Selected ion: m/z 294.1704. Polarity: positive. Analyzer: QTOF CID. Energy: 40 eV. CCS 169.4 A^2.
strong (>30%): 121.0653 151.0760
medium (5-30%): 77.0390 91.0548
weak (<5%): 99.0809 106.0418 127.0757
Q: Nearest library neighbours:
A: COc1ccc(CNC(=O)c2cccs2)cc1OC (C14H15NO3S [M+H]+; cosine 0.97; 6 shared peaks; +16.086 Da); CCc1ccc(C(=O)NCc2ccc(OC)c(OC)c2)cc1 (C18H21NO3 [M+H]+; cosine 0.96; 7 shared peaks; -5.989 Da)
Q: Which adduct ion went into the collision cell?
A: [M+H]+
Q: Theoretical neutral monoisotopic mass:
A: 293.1627
Q: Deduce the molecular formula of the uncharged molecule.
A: C16H23NO4
Q: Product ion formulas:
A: 151.0760 C9H11O2+, 121.0653 C8H9O+, 99.0809 C6H11O+, 91.0548 C7H7+, 77.0390 C6H5+
Q: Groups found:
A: amide, methoxy, benzene ring
Q: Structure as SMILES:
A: COc1ccc(CNC(=O)C2CCCOC2C)c(OC)c1
